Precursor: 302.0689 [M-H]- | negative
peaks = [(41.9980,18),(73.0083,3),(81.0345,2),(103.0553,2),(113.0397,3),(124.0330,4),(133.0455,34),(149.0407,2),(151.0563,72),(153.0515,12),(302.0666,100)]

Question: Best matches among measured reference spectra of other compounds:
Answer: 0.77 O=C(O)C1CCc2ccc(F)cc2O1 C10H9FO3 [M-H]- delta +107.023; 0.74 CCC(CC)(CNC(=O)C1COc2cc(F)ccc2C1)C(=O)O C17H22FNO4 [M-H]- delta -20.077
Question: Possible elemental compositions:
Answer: C12H18Cl2F3N (-2.2 ppm), C9H19Cl2N3O4 (+3.0 ppm), C16H17NOS2 (+3.4 ppm), C15H14ClN3O2 (-4.2 ppm); 24 CHNOPSFCl formulas within 5 ppm
Question: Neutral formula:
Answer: C16H17NOS2
Question: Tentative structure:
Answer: c1(CN(C)C)sc(C)c2c1SCc1ccccc1C2=O
Question: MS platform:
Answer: Orbitrap ID-X, MSn scans merged into one pseudo-MS2
Question: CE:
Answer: NCE 20/40/45/60 merged
